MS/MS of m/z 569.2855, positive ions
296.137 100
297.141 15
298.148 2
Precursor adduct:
[2M+Na]+
State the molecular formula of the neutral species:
C15H19N3O2
Formula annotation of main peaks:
296.137 C15H19N3NaO2+
Which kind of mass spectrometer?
Bruker timsTOF Pro 2
Which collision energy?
40 eV
Collision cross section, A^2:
231.6
